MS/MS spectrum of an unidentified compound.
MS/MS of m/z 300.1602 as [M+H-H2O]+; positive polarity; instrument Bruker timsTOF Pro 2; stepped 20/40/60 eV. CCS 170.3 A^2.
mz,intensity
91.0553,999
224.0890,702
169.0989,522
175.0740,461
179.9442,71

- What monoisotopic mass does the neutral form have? 317.1627
- What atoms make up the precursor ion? C18H22NO3+
- Major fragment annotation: 175.0740 C11H11O2+, 91.0553 C7H7+
- Annotate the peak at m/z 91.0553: C7H7+
- m/z 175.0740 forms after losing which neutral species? C7H11NO
- Which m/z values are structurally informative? 91.0553 = benzyl/tropylium
- Candidate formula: C18H23NO4
- Structure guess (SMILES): COc1ccccc1CC(CNC(=O)C1C2CCCC21)C(=O)O
